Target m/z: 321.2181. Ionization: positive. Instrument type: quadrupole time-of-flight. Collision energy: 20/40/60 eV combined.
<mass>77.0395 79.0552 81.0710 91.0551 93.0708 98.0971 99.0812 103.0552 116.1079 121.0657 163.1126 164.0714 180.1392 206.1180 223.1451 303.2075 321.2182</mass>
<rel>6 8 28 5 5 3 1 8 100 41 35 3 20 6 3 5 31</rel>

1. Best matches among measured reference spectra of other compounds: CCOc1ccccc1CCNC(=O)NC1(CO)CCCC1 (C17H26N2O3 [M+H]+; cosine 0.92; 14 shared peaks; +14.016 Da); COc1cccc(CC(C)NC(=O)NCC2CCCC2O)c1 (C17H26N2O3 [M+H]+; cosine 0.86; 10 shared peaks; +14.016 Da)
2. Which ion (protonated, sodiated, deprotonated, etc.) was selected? [M+H]+
3. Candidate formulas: C11H28N8OS (+0.5 ppm), C15H29FN2O4 (-1.0 ppm), C16H33O4P (-2.6 ppm), C18H28N2O3 (+2.6 ppm), C16H30F2N2S (+3.3 ppm); 15 CHNOPSFCl formulas within 10 ppm
4. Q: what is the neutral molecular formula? C18H28N2O3
5. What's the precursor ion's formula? C18H29N2O3+
6. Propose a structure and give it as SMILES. CC(C)Oc1ccc(CCNC(=O)NC2CCC(CO)C2)cc1
7. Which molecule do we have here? 3-[(1S,3R)-3-(hydroxymethyl)cyclopentyl]-1-{2-[4-(propan-2-yloxy)phenyl]ethyl}urea
